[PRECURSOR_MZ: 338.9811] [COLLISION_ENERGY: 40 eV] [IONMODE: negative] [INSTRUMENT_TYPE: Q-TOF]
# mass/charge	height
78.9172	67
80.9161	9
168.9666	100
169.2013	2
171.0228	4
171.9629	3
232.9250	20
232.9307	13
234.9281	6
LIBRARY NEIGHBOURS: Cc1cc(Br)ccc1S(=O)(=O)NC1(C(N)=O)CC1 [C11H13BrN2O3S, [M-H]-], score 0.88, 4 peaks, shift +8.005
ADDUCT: [M-H]-
NEUTRAL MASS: 339.9881
FORMULA: C13H13BrN2O2S
FRAGMENTS: 171.0228 C6H7N2O2S-; 168.9666 C7H6Br-; 78.9172 Br-
DIAGNOSTIC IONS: 78.9172 = bromide
SMILES: Cc1cc(Br)ccc1S(=O)(=O)NCc1ccncc1
